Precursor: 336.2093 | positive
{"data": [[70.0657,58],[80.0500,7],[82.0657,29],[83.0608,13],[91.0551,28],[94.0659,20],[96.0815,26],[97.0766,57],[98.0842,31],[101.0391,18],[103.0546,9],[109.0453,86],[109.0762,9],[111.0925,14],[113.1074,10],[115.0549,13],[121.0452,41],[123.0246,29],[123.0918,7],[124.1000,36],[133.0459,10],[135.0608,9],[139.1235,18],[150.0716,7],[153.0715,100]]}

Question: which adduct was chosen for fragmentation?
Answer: [M+H]+
Question: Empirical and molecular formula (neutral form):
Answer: C18H26FN3O2
Question: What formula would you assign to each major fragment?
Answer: 153.0715 C9H10FO+; 121.0452 C8H6F+; 109.0453 C7H6F+; 97.0766 C5H9N2+; 70.0657 C4H8N+
Question: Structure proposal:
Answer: c1cccc(F)c1C(C)(OC)C(=O)N1CC(N2CCN(C)CC2)C1
Question: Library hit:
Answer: 2-(2-fluorophenyl)-2-methoxy-1-[3-(4-methylpiperazin-1-yl)azetidin-1-yl]propan-1-one
Question: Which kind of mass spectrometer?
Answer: Bruker timsTOF Pro 2
Question: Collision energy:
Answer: 60 eV
Question: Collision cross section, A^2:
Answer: 178.1
